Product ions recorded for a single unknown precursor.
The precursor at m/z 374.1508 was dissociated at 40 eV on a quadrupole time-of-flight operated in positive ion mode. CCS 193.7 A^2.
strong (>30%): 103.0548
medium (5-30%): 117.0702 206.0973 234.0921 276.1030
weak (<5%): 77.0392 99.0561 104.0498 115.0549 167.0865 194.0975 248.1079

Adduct [M+H]+ -> M = 374.1508 - 1.0073 = 373.1435 Da
At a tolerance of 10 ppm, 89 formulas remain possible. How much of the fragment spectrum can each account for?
C13H21FN7O3P +2.1 ppm, 100%
C22H19N3O3 +2.4 ppm, 100%
C12H17F2N9O3 +3.4 ppm, 100%
Tied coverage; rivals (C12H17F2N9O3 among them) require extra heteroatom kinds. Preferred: C22H19N3O3, +2.4 ppm, RDBE 15.
Can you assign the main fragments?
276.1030 C18H14NO2+, loss of C4H6N2O
234.0921 C16H12NO+, loss of C6H8N2O2
206.0973 C15H12N+, loss of C7H8N2O3
We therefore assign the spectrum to Cc1cc(NC(=O)CCc2nc(-c3ccccc3)c(-c3ccccc3)o2)no1, a compound of formula C22H19N3O3.
